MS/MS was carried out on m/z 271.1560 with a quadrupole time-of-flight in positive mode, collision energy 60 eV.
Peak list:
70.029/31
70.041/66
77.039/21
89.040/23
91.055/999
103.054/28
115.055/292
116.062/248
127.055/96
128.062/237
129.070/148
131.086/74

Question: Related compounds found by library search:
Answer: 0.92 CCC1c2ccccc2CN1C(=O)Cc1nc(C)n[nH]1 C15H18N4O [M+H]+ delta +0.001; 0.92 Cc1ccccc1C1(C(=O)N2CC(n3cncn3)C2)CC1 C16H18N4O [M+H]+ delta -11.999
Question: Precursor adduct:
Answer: [M+H]+
Question: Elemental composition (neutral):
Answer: C15H18N4O
Question: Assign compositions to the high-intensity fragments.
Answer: 129.070 C10H9+, 128.062 C10H8+, 116.062 C9H8+, 115.055 C9H7+, 91.055 C7H7+
Question: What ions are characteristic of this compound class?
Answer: 91.055 = benzyl/tropylium; 77.039 = phenyl
Question: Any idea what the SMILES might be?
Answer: CCn1nncc1C(=O)NCC1Cc2ccccc2C1
